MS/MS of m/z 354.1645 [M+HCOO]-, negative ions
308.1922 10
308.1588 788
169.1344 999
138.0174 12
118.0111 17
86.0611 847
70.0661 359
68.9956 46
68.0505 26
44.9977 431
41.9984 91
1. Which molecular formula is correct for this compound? C13H22F3N3O2
2. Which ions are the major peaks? 308.1588 C13H21F3N3O2-; 169.1344 C9H17N2O-; 86.0611 C4H8NO-
3. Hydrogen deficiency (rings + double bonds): 3
4. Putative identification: 4-(2-methylpropanoyl)-N-(1,1,1-trifluoropropan-2-yl)-1,4-diazepane-1-carboxamide
5. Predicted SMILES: CC(C)C(=O)N1CCCN(C(=O)NC(C)C(F)(F)F)CC1
6. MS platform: Orbitrap ID-X, MSn scans merged into one pseudo-MS2
7. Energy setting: stepped or merged NCE 15/20/40/60
